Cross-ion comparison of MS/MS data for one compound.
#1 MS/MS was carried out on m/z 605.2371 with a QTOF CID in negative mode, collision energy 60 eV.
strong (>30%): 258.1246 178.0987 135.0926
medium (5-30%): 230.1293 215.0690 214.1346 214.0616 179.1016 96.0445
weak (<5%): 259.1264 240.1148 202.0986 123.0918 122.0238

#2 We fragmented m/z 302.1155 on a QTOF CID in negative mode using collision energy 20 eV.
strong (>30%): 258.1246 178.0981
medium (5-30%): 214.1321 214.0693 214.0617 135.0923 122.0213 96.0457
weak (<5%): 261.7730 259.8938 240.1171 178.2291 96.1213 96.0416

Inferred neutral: 303.1222 from 605.2371 as [2M-H]-, 303.1228 from 302.1155 as [M-H]-
{"formula": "C15H17N3O4", "fragments": "from the [2M-H]- precursor, 258.1246 C14H16N3O2-; 214.0616 C11H8N3O2-; 178.0987 C9H12N3O-; 135.0926 C8H11N2-; 96.0445 C5H6NO-", "smiles": "n1cc(C(=O)NCc2ccc(C(=O)O)o2)c(C(C)C)nc1C"}
